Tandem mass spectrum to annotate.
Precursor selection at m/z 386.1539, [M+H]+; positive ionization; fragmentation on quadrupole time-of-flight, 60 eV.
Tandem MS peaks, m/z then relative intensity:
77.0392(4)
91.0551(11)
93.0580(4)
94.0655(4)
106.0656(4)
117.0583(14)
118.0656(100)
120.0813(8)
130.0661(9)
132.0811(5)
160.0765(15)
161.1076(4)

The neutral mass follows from [M+H]+ as 386.1539 - 1.0073 = 385.1466 Da.
formula_candidates=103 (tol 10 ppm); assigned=C20H23N3O3S; error=+1.6 ppm; rdbe=11
Fragments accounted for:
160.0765 C10H10NO+, loss of C10H14N2O2S
130.0661 C9H8N+, loss of C11H16N2O3S
118.0656 C8H8N+, loss of C12H16N2O3S
117.0583 C8H7N+, loss of C12H17N2O3S
91.0551 C7H7+, loss of C13H17N3O3S; benzyl/tropylium
Which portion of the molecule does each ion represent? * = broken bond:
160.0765 *c1ccc2c(c1)N(C(C)=O)CC2
117.0583 *c1ccc2c(c1)N(*)CC2
The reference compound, CC(=O)N1CCc2ccc(S(=O)(=O)N3CCC(Nc4ccccc4)C3)cc21, has the formula C20H23N3O3S.
